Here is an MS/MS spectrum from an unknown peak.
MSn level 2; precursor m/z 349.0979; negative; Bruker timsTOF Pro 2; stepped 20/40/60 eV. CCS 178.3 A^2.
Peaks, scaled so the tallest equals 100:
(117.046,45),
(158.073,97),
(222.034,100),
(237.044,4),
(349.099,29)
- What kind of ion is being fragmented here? [M-H]-
- Which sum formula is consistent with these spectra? C15H18N4O4S
- Propose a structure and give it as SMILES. Cc1c(S(=O)(=O)N2CCCC2(C)C(=O)O)cnn1-c1ccccn1
